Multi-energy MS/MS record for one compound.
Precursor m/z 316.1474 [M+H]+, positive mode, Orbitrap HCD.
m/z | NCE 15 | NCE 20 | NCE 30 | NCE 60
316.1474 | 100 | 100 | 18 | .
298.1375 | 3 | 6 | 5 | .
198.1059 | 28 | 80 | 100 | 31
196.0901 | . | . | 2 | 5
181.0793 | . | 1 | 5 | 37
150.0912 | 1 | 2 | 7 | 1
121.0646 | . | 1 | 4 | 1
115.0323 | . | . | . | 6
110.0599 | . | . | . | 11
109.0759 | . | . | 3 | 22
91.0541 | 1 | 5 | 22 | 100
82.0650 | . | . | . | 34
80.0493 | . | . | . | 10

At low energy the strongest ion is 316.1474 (C17H22N3OS+), but at high energy 91.0541 (C7H7+) outgrows it.
- Assign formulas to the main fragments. 198.1059 C9H16N3S+, 181.0793 C9H13N2S+, 110.0599 C6H8NO+, 91.0541 C7H7+, 82.0650 C5H8N+
- Top-ranked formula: C17H21N3OS
- Identify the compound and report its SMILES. CCc1nnc(C2CCN(C(=O)Cc3ccccc3)CC2)s1
